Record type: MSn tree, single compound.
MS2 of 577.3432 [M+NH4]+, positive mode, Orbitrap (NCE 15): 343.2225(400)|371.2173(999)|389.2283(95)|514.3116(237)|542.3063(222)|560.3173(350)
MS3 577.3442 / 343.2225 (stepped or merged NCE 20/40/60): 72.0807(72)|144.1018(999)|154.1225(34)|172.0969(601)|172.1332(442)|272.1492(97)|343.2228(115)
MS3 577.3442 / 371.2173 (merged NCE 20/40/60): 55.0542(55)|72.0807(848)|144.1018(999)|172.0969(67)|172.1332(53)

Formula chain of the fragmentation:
C26H49N4O10+, minus C9H18N2O5 gives C17H31N2O5+
C26H49N4O10+, minus C8H18N2O4 gives C18H31N2O6+
Q: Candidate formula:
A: C26H45N3O10
Q: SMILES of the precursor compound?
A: CC(O)C(=O)NC(C(=O)OC(C(=O)NC(C(=O)OC(C)C(=O)NC(C(=O)O)C(C)C)C(C)C)C(C)C)C(C)C
